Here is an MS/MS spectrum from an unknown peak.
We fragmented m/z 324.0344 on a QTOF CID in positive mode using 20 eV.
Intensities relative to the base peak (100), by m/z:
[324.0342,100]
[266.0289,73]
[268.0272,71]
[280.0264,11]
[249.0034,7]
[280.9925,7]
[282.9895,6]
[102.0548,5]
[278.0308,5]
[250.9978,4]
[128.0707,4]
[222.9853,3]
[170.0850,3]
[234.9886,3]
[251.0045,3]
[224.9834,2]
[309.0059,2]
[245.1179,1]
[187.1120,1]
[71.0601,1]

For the [M+H]+ case the neutral comes to 324.0344 - 1.0073 = 323.0271 Da.
Elemental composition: C13H14BrN3O2, +0.6 ppm, RDBE 8.
Interpretation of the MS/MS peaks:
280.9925 C11H10BrN2O2+, loss of C2H5N
278.0308 C12H13BrN3+, loss of CH2O2
266.0289 C11H13BrN3+, loss of C2H2O2
249.0034 C11H10BrN2+, loss of C2H5NO2
222.9853 C9H8BrN2+, loss of C4H7NO2
128.0707 C6H10NO2+, loss of C7H5BrN2
102.0548 C4H8NO2+, loss of C9H7BrN2
Putative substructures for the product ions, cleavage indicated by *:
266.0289 *N1CCN(c2ccc(Br)cc2C#N)CC1
249.0034 *CCN(CC*)c1ccc(Br)cc1C#N
128.0707 *CCN(CC*)C(=O)CO
Our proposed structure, N#Cc1cc(Br)ccc1N1CCN(C(=O)CO)CC1, matches the formula C13H14BrN3O2.
